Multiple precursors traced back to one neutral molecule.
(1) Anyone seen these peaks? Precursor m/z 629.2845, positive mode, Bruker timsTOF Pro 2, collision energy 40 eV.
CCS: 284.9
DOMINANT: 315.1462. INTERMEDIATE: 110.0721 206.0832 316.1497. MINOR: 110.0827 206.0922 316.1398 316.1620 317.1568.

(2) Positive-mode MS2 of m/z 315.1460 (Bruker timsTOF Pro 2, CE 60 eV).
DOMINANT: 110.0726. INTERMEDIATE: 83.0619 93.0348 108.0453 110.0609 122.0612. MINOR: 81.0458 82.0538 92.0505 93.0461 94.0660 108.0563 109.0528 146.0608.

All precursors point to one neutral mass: 314.1386 from 629.2845 as [2M+H]+, 314.1387 from 315.1460 as [M+H]+.
Formula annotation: C16H18N4O3
Fragment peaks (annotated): from the [M+H]+ precursor, 122.0612 C7H8NO+, 110.0726 C5H8N3+, 110.0609 C6H8NO+, 93.0348 C6H5O+, 83.0619 C4H7N2+
Annotation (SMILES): Cn1cc(N2CC(C(=O)Nc3cccc(O)c3)CCC2=O)cn1
